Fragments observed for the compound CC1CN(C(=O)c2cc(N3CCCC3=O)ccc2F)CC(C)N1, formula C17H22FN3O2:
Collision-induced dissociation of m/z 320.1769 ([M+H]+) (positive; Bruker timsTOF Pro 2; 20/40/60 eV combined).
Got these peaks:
83.0294	2
109.0455	3	C7H6F+
122.0408	6	C7H5FN+
123.0509	3
130.0660	4
135.0501	4	C8H6FN+
150.0358	17	C8H5FNO+
150.0723	3	C9H9FN+
178.0671	27	C10H9FNO+
205.0779	2	C11H10FN2O+
206.0622	100	C11H9FNO2+
263.1198	19	C14H16FN2O2+
303.1520	4	C17H20FN2O2+
320.1774	67	C17H23FN3O2+
